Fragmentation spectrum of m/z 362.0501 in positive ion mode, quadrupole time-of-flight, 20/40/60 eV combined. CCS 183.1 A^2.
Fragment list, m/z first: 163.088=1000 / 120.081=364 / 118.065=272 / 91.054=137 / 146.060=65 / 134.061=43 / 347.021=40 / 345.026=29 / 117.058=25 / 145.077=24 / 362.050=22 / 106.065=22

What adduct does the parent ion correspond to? [M+H]+. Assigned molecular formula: C16H16BrN3O2. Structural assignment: Cc1c(NCC(=O)Nc2ccc(Br)cc2)cccc1C(N)=O.
